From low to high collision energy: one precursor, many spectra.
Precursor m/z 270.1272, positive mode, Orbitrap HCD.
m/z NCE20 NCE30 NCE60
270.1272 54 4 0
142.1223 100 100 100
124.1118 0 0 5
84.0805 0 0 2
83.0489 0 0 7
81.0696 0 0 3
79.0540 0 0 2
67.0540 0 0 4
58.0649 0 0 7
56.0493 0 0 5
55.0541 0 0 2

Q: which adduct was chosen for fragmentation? [M+H]+. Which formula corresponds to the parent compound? C12H19N3O2S. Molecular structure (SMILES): CC(C(=O)Nc1nccs1)N1CCC(CO)CC1.
